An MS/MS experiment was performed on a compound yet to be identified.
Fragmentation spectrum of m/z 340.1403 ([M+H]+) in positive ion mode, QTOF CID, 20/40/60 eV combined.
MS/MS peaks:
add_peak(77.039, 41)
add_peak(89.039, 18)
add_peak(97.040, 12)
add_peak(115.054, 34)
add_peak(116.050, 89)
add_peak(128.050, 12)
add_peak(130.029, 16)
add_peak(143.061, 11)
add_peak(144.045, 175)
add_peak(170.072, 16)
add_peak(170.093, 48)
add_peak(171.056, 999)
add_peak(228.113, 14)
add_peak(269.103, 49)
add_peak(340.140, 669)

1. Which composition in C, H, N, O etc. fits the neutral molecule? C17H17N5O3
2. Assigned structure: Cc1nnc(COC2CN(C(=O)c3c[nH]nc3-c3ccccc3)C2)o1
